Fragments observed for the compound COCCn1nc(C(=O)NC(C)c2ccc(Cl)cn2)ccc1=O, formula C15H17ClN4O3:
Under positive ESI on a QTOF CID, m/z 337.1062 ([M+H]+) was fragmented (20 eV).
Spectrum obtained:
big peaks, above 30% of base peak at m/z 140.027 [C7H7ClN+]; 337.107 [C15H18ClN4O3+].
mid-size peaks, 5-30% at m/z 166.062 [C7H8N3O2+]; 198.088 [C8H12N3O3+]; 305.081 [C14H14ClN4O2+].
small peaks, below 5% at m/z 181.061 [C8H9N2O3+].
Ion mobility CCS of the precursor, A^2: 180.5
